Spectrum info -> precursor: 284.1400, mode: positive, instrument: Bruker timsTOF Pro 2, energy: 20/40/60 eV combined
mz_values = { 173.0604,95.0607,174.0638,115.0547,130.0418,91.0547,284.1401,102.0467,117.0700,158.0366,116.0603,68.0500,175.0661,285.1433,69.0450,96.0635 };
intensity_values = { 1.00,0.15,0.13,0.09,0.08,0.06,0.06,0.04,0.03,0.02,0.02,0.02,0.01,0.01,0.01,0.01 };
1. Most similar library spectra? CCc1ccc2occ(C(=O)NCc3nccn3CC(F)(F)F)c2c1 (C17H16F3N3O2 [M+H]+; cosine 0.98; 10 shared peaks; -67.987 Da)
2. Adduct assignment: [M+H]+
3. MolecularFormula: C16H17N3O2
4. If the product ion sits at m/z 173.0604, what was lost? C5H9N3
5. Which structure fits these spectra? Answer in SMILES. CCc1ccc2occ(C(=O)NCCc3cn[nH]c3)c2c1
6. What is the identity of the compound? 5-ethyl-N-[2-(1H-pyrazol-4-yl)ethyl]-1-benzofuran-3-carboxamide
